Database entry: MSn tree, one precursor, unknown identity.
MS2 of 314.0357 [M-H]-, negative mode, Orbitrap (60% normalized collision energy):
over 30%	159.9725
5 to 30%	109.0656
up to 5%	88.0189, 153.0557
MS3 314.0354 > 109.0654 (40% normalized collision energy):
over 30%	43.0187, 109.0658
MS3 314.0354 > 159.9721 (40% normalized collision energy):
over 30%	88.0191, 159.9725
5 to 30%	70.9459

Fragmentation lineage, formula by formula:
C14H14Cl2NO3- -(C7H5Cl2NO2)-> C7H9O-
C14H14Cl2NO3- -(C8H10O3)-> C6H4Cl2N-
Question: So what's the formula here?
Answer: C14H15Cl2NO3
Question: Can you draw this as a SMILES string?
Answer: O=C(O)C1CCCCC1C(=O)Nc1cc(Cl)cc(Cl)c1
Question: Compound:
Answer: (1R,2S)-VU0155041
